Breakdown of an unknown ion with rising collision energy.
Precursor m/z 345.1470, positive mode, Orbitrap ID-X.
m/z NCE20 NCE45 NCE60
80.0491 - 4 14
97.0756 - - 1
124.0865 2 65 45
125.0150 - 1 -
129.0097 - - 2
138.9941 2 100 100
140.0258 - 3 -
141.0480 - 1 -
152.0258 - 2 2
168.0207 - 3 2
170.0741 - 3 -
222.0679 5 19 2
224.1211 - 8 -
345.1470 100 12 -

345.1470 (C18H22ClN4O+) rules the low-energy spectrum, and 138.9941 (C7H4ClO+) rules the high-energy one.
Question: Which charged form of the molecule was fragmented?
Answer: [M+H]+
Question: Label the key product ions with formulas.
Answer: 222.0679 C12H13ClNO+; 138.9941 C7H4ClO+; 124.0865 C6H10N3+; 80.0491 C5H6N+
Question: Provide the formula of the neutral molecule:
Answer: C18H21ClN4O
Question: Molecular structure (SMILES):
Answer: Cc1cc(N(C)C2CCN(C(=O)c3cccc(Cl)c3)CC2)ncn1
